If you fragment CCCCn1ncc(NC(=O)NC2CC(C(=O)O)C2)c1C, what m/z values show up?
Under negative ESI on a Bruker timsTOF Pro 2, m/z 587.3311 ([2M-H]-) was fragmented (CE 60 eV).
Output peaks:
293.163 / 796 = C14H21N4O3-; 178.099 / 52 = C9H12N3O-; 152.119 / 144 = C8H14N3-; 140.035 / 686 = C6H6NO3-; 114.056 / 1000 = C5H8NO2-; 97.030 / 101 = C5H5O2-; 96.057 / 73 = C4H6N3-; 95.049 / 80
